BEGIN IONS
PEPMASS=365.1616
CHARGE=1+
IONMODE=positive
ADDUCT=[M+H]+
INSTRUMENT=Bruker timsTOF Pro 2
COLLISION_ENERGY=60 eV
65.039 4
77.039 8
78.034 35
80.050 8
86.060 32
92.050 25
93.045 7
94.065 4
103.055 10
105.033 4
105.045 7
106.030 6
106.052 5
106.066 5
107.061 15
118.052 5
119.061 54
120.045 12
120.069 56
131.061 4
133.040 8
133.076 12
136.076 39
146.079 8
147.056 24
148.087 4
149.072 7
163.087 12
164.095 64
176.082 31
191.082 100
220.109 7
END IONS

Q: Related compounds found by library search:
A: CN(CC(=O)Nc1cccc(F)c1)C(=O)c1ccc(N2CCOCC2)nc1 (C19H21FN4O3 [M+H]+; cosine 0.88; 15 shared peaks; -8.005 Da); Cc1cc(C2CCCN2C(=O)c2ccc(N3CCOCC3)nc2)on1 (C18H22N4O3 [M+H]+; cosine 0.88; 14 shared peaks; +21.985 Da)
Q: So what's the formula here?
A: C20H20N4O3
Q: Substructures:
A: amide, benzene ring, pyridine, morpholine
Q: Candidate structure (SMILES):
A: O=C(NCc1cc(-c2ccccc2)on1)c1ccc(N2CCOCC2)nc1
